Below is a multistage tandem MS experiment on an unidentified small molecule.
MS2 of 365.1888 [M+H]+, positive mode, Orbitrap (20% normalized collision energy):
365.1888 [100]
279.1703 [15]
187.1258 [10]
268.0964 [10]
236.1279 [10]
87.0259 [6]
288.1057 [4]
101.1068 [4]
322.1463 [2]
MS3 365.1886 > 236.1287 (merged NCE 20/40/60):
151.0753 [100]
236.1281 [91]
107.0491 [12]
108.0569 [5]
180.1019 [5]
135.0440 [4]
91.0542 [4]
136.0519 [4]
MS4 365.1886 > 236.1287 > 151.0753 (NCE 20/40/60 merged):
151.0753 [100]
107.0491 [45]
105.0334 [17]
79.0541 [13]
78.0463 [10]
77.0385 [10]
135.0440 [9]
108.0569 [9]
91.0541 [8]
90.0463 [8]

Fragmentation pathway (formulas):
C19H29N2O3S+ -(C6H11NS)-> C13H18NO3+ -(C4H7NO)-> C9H11O2+
Q: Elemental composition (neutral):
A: C19H28N2O3S
Q: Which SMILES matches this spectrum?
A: COc1ccc(CC(=O)N2CCCN(C3CCSC3)CC2)cc1OC
